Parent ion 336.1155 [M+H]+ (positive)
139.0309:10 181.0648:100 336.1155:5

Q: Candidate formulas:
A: C21H18ClNO (+1.6 ppm), C12H14FN9S (+1.6 ppm), C20H18NO2P (+2.1 ppm); 37 CHNOPSFCl formulas within 5 ppm
Q: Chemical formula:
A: C21H18ClNO
Q: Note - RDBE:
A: 13
Q: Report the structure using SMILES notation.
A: O=C(NCCc1cccc(Cl)c1)c1ccc(-c2ccccc2)cc1
Q: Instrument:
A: Orbitrap ID-X
Q: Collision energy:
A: NCE 30
